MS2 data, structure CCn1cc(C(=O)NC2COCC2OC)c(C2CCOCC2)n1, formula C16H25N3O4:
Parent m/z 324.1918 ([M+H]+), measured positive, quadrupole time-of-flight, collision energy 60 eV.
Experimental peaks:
- strong: 80.0504 [C5H6N+]; 81.0476; 106.0659 [C7H8N+]; 107.0609 [C6H7N2+]; 109.0405; 109.0775 [C6H9N2+]; 118.0533 [C7H6N2+]; 131.0611 [C8H7N2+]; 132.0688 [C8H8N2+]; 133.0767 [C8H9N2+]; 135.0562 [C7H7N2O+]; 135.0926 [C8H11N2+]; 137.0715 [C7H9N2O+]; 161.1086 [C10H13N2+]
- medium: 77.0398; 79.0554; 116.0502 [C8H6N+]; 119.0610 [C7H7N2+]; 123.0922 [C7H11N2+]; 163.0873 [C9H11N2O+]
Ion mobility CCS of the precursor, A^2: 179.8
